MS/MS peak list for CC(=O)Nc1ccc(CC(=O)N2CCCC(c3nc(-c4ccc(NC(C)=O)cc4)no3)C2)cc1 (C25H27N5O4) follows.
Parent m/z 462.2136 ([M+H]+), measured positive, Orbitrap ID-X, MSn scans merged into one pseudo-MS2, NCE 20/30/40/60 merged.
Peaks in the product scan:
41.0386 = 0.15 [C3H5+]
42.0338 = 0.05 [C2H4N+]
67.0541 = 0.05 [C5H7+]
69.0697 = 0.18 [C5H9+]
84.0804 = 0.56 [C5H10N+]
106.0649 = 0.32 [C7H8N+]
112.0754 = 1.00 [C6H10NO+]
134.0598 = 0.08 [C8H8NO+]
176.0705 = 0.14 [C10H10NO2+]
245.1281 = 0.14 [C14H17N2O2+]
259.1437 = 0.09 [C15H19N2O2+]
287.1394 = 0.51
